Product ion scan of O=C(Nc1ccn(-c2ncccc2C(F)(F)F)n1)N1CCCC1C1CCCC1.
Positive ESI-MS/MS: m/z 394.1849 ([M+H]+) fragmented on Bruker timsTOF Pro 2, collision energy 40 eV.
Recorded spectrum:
235.043;100 (C10H5F2N4O+), 255.050;58 (C10H6F3N4O+), 209.064;50, 81.071;20 (C6H9+), 189.058;16
229.070;13 (C9H8F3N4+), 140.144;13 (C9H18N+), 166.124;12 (C10H16NO+), 123.118;8 (C9H15+), 272.076;5 (C10H9F3N5O+)
394.186;4 (C19H23F3N5O+), 79.055;2 (C6H7+)
Ion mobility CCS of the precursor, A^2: 190.3
